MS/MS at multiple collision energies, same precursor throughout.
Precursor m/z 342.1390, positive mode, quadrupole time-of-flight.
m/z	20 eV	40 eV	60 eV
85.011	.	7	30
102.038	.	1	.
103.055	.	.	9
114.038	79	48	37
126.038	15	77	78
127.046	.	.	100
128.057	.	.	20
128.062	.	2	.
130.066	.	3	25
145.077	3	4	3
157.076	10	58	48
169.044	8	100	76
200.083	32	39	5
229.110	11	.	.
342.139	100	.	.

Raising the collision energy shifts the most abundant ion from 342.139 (C17H20N5OS+) to 127.046 (C6H9NS+).
- What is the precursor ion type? [M+H]+
- Formula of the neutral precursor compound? C17H19N5OS
- Identify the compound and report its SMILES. Cc1nc(C)c(CNC(=O)NCc2ccc(-n3cccn3)cc2)s1
- Molecule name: 3-[(2,4-dimethyl-1,3-thiazol-5-yl)methyl]-1-{[4-(1H-pyrazol-1-yl)phenyl]methyl}urea
